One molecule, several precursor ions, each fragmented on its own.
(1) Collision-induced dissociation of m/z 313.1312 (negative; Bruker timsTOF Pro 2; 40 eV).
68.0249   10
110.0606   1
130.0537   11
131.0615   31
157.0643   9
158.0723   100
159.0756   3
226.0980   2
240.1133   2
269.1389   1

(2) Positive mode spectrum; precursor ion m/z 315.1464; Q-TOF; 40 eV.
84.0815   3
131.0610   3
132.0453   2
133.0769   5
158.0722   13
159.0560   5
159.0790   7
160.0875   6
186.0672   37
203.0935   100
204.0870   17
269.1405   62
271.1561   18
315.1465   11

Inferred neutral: 314.1385 from 313.1312 as [M-H]-; 314.1391 from 315.1464 as [M+H]+
1. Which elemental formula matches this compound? C16H18N4O3
2. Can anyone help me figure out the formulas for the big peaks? from the [M-H]- precursor, 158.0723 C9H8N3-; 68.0249 C2H2N3-
3. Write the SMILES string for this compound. Cc1cc(-n2cncn2)ccc1C(=O)NC1(C(=O)O)CCCC1
